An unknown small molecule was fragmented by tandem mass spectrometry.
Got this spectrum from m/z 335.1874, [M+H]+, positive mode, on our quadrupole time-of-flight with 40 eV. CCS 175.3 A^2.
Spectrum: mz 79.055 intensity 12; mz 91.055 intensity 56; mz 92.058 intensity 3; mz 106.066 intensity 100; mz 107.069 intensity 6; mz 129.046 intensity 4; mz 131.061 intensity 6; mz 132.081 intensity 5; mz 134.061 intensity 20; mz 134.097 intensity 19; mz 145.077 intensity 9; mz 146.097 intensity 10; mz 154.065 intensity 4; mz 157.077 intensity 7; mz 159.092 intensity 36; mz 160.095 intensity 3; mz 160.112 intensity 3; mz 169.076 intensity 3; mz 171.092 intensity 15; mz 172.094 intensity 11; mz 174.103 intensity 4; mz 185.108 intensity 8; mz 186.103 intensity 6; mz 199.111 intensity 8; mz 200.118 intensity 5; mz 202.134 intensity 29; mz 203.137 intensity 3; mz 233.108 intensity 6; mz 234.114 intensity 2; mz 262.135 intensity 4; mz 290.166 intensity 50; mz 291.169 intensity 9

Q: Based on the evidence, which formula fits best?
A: C20H22N4O
Q: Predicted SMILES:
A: N#Cc1ccccc1N1CCCN(C(C(N)=O)c2ccccc2)CC1
